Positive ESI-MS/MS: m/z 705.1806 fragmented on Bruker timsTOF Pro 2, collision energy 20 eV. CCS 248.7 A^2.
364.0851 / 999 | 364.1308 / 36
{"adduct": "[2M+Na]+", "neutral_mass": "341.0965", "formula": "C15H20ClN3O2S"}
